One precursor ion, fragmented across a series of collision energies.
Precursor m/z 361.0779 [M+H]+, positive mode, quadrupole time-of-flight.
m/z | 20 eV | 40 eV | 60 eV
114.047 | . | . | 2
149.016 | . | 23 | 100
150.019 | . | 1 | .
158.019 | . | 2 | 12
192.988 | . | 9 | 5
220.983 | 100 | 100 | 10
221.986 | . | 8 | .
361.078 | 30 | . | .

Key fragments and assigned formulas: 220.983 C11H6ClOS+, 158.019 C10H6S+. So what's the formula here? C18H17ClN2O2S. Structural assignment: O=C1CC2CCN(C(=O)c3csc(-c4ccc(Cl)cc4)c3)CC2N1. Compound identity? rac-(3aR,7aS)-6-[5-(4-chlorophenyl)thiophene-3-carbonyl]-octahydro-1H-pyrrolo[2,3-c]pyridin-2-one.
